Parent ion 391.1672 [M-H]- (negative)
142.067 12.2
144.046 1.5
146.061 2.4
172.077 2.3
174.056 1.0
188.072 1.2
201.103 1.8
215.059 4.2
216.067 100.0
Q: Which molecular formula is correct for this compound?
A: C23H24N2O4
Q: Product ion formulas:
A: 216.067 C12H10NO3-, 215.059 C12H9NO3-, 142.067 C10H8N-
Q: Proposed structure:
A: COC(=O)C(NC(=O)CC(C)c1c[nH]c2ccccc12)c1ccc2c(c1)CCO2
Q: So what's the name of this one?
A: methyl 2-(2,3-dihydro-1-benzofuran-5-yl)-2-[3-(1H-indol-3-yl)butanamido]acetate
Q: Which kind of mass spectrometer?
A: Bruker timsTOF Pro 2
Q: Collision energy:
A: 40 eV
Q: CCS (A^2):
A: 200.5
